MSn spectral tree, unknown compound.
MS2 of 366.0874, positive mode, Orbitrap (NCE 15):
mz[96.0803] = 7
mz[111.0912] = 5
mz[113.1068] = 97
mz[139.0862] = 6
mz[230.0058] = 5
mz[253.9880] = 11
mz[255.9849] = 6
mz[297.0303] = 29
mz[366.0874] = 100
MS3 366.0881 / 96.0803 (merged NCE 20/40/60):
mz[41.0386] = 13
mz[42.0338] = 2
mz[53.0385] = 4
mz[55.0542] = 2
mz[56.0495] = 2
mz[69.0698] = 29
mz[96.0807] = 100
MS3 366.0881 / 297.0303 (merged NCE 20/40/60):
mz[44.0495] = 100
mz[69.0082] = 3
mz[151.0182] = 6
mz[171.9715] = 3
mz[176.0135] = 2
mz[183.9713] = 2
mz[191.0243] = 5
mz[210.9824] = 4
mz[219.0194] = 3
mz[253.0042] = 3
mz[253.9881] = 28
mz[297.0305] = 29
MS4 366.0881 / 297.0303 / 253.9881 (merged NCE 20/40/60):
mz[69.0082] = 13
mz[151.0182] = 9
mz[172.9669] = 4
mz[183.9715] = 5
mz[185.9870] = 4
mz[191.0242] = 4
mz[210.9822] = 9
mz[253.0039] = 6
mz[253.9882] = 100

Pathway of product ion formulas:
C16H18Cl2N5O+, minus C10H8Cl2N4O gives C6H10N+
C16H18Cl2N5O+, minus C4H7N gives C12H11Cl2N4O+, minus C2H5N gives C10H6Cl2N3O+
{"adduct": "[M+H]+", "formula": "C16H17Cl2N5O", "smiles": "O=C(NCCN1CC=CC1)Nc1ccn(-c2ccc(Cl)cc2Cl)n1"}
